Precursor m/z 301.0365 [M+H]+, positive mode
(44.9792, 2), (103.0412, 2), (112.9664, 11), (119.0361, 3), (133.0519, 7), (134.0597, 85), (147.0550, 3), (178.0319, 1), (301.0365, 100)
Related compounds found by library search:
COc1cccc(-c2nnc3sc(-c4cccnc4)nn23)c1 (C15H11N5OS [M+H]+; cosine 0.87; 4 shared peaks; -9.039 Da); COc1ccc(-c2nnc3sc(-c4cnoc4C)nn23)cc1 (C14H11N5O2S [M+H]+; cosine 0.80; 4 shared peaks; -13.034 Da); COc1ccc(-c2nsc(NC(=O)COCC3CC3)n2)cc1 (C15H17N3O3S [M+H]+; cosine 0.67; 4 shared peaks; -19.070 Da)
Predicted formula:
C11H7F3N4OS
Elemental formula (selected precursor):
C11H8F3N4OS+
Functional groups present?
methoxy, benzene ring, trifluoromethyl
Annotation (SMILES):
COc1ccc(-c2nnc3sc(C(F)(F)F)nn23)cc1
Instrument:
Orbitrap ID-X
Collision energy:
stepped or merged NCE 20/45/60
